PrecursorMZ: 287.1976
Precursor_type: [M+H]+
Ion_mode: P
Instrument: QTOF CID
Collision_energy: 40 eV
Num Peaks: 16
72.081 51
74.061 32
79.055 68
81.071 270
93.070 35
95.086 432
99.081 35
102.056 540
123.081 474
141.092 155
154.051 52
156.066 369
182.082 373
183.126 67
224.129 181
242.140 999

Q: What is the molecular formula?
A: C14H26N2O4
Q: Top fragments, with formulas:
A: 242.140 C12H20NO4+, 224.129 C12H18NO3+, 182.082 C9H12NO3+, 156.066 C7H10NO3+, 123.081 C8H11O+, 102.056 C4H8NO2+, 95.086 C7H11+, 81.071 C6H9+
Q: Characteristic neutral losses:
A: C2H7N (dimethylamine or ethylamine) to 242.140
Q: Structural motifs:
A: carboxylic acid, amide, tertiary amine
Q: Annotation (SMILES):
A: C(CC(=O)N(CCN(C)C)CC(=O)O)C1CCC(C)O1
Q: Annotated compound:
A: 2-{N-[2-(dimethylamino)ethyl]-3-(5-methyloxolan-2-yl)propanamido}acetic acid
